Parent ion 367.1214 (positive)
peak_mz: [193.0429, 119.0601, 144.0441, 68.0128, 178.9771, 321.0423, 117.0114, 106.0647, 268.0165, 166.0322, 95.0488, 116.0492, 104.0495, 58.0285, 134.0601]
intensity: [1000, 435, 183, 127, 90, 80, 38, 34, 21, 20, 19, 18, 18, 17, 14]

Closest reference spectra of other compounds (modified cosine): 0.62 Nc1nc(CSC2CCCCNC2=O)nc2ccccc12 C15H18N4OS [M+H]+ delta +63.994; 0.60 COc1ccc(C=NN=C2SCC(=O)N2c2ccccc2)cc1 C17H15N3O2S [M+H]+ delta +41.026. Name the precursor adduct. [M+H]+. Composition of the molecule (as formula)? C19H18N4O2S. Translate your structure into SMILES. Cc1ccc(NC(=O)CSc2nc(=O)cc(N)n2-c2ccccc2)cc1. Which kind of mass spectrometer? Orbitrap ID-X. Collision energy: NCE 60.
